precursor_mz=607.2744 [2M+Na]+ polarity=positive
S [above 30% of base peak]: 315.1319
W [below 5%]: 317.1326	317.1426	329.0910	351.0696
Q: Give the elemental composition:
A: C15H20N2O4
Q: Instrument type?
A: Bruker timsTOF Pro 2
Q: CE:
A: 20 eV
Q: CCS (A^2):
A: 237.9
